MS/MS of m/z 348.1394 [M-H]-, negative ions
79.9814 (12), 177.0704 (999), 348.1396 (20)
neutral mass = 349.1460
candidate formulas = C17H23N3O3S (+1.9 ppm), C11H24N7O2PS (+4.9 ppm), C11H26Cl2FN5O2 (+5.5 ppm), C14H25Cl2N5O (+8.8 ppm); 61 CHNOPSFCl formulas within 10 ppm
formula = C17H23N3O3S
precursor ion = C17H22N3O3S-
smiles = C#CCC(NC(=O)N1CCC(CS(N)(=O)=O)CC1)c1ccccc1
instrument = Bruker timsTOF Pro 2
collision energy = 20 eV
ccs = 190.0
